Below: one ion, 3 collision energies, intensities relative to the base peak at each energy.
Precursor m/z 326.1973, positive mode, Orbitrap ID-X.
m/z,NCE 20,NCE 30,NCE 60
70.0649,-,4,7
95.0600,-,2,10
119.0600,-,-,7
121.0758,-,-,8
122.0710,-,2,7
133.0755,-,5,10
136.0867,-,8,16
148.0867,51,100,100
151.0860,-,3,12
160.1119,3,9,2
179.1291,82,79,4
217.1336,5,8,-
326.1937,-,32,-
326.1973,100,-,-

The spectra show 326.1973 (C18H24N5O+) as the strongest signal at low energy, with 148.0867 (C8H10N3+) taking its place at high energy.
In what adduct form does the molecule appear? [M+H]+
Annotate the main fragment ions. 179.1291 C9H15N4+; 148.0867 C8H10N3+; 136.0867 C7H10N3+
Give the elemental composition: C18H23N5O
In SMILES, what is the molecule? Cc1cc(C)cc(NC(=O)N(C)C2CN(c3ccc(C)nn3)C2)c1
